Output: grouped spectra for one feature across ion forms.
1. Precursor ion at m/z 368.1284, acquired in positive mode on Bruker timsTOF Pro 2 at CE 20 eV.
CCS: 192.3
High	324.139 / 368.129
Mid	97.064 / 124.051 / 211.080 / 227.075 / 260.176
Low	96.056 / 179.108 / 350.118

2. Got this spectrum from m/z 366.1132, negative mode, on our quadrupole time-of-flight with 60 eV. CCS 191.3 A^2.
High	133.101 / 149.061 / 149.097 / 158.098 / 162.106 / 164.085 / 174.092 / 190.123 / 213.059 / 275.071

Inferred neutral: 367.1211 from 368.1284 as [M+H]+; 367.1205 from 366.1132 as [M-H]-
formula	C16H21N3O5S
fragments	from the [M+H]+ precursor, 324.139 C15H22N3O3S+; 227.075 C11H15O3S+; 211.080 C11H15O2S+; 124.051 C5H6N3O+; 96.056 C4H6N3+
smiles	COc1ccc(C(C)(C)C)cc1S(=O)(=O)Nc1cnn(C)c1C(=O)O
